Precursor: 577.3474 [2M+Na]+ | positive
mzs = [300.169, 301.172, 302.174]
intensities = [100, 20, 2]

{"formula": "C15H23N3O2", "precursor_ion": "C30H46N6NaO4+", "fragments": "300.169 C15H23N3NaO2+", "instrument": "Bruker timsTOF Pro 2", "collision_energy": "20 eV", "ccs": "238.9"}
